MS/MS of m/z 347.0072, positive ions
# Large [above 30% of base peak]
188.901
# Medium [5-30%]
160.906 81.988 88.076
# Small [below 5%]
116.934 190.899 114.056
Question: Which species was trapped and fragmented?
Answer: [M+H]+
Question: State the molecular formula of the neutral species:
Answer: C12H15BrN2O3S
Question: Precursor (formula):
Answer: C12H16BrN2O3S+
Question: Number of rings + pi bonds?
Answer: 6
Question: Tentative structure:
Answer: O=C(NCCC(=O)N1CCOCC1)c1cc(Br)cs1
Question: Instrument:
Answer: Bruker timsTOF Pro 2
Question: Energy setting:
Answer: 60 eV
Question: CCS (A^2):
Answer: 173.9
